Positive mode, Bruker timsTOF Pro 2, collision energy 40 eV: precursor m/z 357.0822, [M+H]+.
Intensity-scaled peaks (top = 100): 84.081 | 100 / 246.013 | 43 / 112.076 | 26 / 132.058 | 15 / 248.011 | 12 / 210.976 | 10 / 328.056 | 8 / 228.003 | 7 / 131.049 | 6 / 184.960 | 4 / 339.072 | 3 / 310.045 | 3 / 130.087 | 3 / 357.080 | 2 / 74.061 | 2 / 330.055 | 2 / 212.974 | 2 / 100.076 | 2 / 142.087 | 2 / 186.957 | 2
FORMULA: C15H21BrN2O3
SMILES: O=C(NCC(O)COc1ccccc1Br)C1CCCNC1
